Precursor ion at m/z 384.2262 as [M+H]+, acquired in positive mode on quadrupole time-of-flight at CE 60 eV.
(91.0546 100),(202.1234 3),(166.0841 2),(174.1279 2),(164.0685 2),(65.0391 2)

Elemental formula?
C20H28F3N3O
Best-matching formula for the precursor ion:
C20H29F3N3O+
Which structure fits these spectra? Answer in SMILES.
FC(F)(F)CN1CCC(CNC(=O)C2CCN(Cc3ccccc3)CC2)C1
